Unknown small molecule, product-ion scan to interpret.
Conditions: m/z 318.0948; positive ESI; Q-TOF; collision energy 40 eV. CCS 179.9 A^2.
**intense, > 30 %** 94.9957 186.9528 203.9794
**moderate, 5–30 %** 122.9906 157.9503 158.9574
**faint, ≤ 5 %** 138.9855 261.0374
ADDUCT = [M+H]+
PRECURSOR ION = C12H20N3O3S2+
FORMULA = C12H19N3O3S2
RDBE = 5
SMILES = Cc1sc(C(=O)N2CC(C)NC(C)C2)cc1S(N)(=O)=O
